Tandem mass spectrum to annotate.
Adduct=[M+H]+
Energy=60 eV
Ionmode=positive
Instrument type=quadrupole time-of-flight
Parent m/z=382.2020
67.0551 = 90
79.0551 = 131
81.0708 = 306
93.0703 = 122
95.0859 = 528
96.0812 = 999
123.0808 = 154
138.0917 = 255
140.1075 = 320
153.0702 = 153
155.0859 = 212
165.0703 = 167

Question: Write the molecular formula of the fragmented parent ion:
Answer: C23H28NO4+
Question: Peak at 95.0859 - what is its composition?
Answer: C7H11+
Question: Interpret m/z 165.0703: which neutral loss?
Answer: C10H19NO4
Question: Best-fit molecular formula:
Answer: C23H27NO4
Question: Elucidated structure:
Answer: O=C(O)CCC1CCCN(C(=O)CCOc2ccccc2-c2ccccc2)C1
